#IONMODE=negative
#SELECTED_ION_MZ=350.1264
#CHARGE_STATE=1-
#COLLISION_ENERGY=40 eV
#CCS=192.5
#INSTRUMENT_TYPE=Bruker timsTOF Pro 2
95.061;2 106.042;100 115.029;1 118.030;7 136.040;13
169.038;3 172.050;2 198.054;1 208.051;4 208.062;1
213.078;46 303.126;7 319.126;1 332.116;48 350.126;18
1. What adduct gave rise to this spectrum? [M-H]-
2. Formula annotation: C18H17N5O3
3. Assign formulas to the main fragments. 332.116 C18H14N5O2-, 303.126 C18H15N4O-, 213.078 C11H9N4O-, 208.051 C12H6N3O-, 136.040 C7H6NO2-, 118.030 C7H4NO-
4. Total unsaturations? 13
5. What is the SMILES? Cc1cc(C)n(-c2ccc(NC(=O)c3ccc(C)c([N+](=O)[O-])c3)cn2)n1
